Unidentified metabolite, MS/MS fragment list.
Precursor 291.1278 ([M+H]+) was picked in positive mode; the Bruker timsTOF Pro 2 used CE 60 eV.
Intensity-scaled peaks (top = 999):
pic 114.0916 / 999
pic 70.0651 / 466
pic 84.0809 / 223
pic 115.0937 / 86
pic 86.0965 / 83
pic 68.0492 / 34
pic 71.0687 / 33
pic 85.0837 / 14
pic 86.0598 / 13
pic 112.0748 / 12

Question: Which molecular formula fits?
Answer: C14H18N4OS
Question: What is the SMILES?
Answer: S(CCN1CCOCC1)c1ncn(-c2ccccc2)n1
